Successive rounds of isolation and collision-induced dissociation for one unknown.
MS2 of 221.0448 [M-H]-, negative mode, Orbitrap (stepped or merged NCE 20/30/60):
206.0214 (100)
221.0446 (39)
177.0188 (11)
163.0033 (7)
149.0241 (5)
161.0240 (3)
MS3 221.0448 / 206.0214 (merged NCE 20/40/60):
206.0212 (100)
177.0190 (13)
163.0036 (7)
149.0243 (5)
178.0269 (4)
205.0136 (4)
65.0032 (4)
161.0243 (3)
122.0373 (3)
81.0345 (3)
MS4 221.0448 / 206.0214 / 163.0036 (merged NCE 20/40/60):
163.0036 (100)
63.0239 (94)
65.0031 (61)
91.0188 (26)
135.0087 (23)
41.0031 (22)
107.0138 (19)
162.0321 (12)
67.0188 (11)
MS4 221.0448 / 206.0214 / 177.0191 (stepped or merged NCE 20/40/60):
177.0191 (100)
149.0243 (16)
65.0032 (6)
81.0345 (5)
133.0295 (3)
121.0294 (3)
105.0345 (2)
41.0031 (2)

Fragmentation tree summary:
C11H9O5-, minus CH3 gives C10H6O5-, minus C2H3O gives C8H3O4-
C11H9O5-, minus CH3 gives C10H6O5-, minus CHO gives C9H5O4-
Neutral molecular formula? C11H10O5. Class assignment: Phenylpropanoids and polyketides > Isocoumarins and derivatives. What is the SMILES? c1(O)cc2cc(C)oc(=O)c2c(O)c1OC. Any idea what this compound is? Reticulol. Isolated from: Streptomyces mobaraensis.
